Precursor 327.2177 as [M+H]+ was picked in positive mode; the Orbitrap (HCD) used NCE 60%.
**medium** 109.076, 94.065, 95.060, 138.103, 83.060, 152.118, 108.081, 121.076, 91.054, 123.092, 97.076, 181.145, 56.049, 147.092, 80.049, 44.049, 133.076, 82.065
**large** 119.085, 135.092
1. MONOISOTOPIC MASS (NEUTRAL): 326.2107
2. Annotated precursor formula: C19H27N4O+
3. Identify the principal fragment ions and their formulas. 135.092 C8H11N2+; 119.085 C9H11+; 109.076 C6H9N2+
4. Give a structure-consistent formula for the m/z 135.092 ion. C8H11N2+
5. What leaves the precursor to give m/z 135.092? C11H16N2O
6. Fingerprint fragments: 91.054 = benzyl/tropylium
7. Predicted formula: C19H26N4O
8. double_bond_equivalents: 9
9. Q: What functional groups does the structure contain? amide; secondary amine; benzene ring; pyrrolidine; imidazole
10. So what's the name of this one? rac-2-(3-ethylphenyl)-N-{[(3R,4R)-4-(1-methyl-1H-imidazol-5-yl)pyrrolidin-3-yl]methyl}acetamide
11. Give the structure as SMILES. CCc1cccc(CC(=O)NCC2CNCC2c2cncn2C)c1
